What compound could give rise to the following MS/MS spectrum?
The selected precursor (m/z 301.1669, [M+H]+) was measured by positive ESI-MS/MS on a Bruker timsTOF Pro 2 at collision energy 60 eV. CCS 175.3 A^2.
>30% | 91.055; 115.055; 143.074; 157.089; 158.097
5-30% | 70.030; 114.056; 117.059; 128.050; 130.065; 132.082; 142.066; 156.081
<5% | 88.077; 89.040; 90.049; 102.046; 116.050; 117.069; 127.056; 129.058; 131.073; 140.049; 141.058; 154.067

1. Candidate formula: C16H20N4O2
2. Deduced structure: Cc1ccc(-n2nnc(CC(=O)N3CCOCC3)c2C)cc1
